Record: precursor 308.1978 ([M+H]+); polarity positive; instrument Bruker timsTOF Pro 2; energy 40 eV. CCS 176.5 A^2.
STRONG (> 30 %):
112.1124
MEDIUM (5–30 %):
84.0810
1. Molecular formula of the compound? C16H25N3O3
2. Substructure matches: ester; amide; tertiary amine; piperidine
3. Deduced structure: O=C(OCC)c1cc(NC(=O)C2CCCCN2CC)cn1C
4. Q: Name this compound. ethyl 4-(1-ethylpiperidine-2-amido)-1-methyl-1H-pyrrole-2-carboxylate
